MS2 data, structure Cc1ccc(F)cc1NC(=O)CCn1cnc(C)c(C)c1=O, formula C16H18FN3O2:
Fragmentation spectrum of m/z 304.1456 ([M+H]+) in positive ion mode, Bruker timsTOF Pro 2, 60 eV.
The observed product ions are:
Large (over 30%): 109.0457 [C7H6F+] / 124.0564 [C7H7FN+] / 125.0718. Medium (5 to 30%): 83.0294 / 97.0453 [C6H6F+] / 98.0608 / 137.0634 [C8H8FN+] / 152.0515 [C8H7FNO+].
